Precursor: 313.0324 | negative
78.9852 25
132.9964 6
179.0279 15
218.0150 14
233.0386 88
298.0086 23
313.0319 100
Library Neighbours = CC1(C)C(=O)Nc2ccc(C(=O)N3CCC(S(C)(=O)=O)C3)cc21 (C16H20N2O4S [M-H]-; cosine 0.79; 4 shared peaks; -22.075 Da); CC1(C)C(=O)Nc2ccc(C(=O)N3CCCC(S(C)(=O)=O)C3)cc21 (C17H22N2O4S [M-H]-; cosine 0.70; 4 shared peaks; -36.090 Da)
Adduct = [M-H]-
Candidate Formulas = C12H14N2O4S2 (+0.6 ppm), C9H15FN2O5S2 (-3.1 ppm), C7H14F4N2O3S2 (+4.7 ppm), C18H9F3S (+6.3 ppm), C17H9ClF2N2 (-8.1 ppm); 88 CHNOPSFCl formulas within 10 ppm
Formula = C12H14N2O4S2
Fragments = 298.0086 C11H10N2O4S2-, 233.0386 C11H9N2O2S-, 78.9852 CH3O2S-
Rdbe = 7
Smiles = COc1ccc2nc(NC(=O)CCS(C)(=O)=O)sc2c1
Name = 3-methanesulfonyl-N-(6-methoxy-1,3-benzothiazol-2-yl)propanamide
Instrument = Bruker timsTOF Pro 2
Collision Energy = 20 eV
Ccs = 171.6
